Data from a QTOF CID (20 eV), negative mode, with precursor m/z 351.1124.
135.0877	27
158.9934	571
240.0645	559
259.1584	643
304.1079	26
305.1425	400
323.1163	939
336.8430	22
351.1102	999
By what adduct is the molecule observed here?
[M-H]-
Formula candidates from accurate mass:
C17H27Cl2FS (+0.6 ppm), C15H20N4O4S (-2.4 ppm), C8H22F2N6O3S2 (+9.6 ppm); 88 CHNOPSFCl formulas within 10 ppm
Neutral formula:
C15H20N4O4S
Which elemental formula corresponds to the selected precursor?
C15H19N4O4S-
Q: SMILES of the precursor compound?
CN(C)S(=O)(=O)c1cc(C(=O)N2CCCC(c3ccn[nH]3)C2)co1
